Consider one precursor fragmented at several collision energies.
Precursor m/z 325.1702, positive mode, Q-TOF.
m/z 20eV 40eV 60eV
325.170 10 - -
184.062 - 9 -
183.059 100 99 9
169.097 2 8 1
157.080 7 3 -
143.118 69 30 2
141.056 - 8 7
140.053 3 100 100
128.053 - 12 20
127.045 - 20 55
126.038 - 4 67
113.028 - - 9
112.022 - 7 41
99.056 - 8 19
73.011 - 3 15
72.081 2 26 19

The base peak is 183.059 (C8H11N2OS+) when the collision energy is low and 140.053 (C7H10NS+) when it is high.
ADDUCT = [M+H]+
FORMULA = C15H24N4O2S
SMILES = n1c(C)csc1C(C)CNC(=O)NC1CCN(C(C)C)C1=O
NAME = 1-[2-(4-methyl-1,3-thiazol-2-yl)propyl]-3-[2-oxo-1-(propan-2-yl)pyrrolidin-3-yl]urea
